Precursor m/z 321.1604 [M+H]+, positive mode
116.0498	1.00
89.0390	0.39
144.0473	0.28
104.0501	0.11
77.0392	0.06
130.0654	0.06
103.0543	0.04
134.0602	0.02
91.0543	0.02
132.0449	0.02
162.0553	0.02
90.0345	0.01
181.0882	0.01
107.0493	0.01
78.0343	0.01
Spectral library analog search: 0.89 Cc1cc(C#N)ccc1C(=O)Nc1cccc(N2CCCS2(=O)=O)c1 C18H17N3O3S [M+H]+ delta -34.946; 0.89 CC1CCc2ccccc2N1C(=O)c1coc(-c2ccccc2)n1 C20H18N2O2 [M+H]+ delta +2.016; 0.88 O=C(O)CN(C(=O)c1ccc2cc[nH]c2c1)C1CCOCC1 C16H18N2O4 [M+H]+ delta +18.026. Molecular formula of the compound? C20H20N2O2. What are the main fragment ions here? 130.0654 C9H8N+; 116.0498 C8H6N+; 104.0501 C7H6N+; 89.0390 C7H5+; 77.0392 C6H5+. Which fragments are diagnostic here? 77.0392 = phenyl. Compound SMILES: COc1cccc2c1CCCCN2C(=O)c1cccc(CC#N)c1. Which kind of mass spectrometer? Bruker timsTOF Pro 2. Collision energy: 60 eV. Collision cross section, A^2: 172.6.
